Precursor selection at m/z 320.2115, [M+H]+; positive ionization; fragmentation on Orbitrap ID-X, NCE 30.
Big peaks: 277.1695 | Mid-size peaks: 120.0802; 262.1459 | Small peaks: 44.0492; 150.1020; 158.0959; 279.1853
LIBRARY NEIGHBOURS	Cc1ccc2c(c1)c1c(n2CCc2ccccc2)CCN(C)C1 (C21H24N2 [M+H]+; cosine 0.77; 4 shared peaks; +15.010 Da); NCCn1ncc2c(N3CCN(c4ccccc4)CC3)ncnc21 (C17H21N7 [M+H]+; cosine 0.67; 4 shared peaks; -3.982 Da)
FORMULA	C21H25N3
PRECURSOR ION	C21H26N3+
NAME	Dimebolin
SMILES	Cc1ccc2c(c1)c1c(n2CCc2ccc(C)nc2)CCN(C)C1
